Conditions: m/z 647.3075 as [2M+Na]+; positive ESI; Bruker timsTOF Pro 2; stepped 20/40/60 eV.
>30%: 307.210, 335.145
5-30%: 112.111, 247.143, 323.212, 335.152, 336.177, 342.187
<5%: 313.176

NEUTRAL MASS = 312.1586
FORMULA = C17H20N4O2
SMILES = O=C(c1cccc(-c2ncn[nH]2)c1)N1CCOC2(CCCC2)C1
